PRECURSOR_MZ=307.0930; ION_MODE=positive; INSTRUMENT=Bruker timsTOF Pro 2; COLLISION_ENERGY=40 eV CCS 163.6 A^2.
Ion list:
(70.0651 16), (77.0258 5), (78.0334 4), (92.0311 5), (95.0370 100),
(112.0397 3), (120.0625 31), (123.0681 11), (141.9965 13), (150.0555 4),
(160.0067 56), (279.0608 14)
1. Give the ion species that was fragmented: [M+H]+
2. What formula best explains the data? C12H16F2N2O3S
3. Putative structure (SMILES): CCOc1ccc(S(=O)(=O)N(CC(F)F)C2CC2)cn1
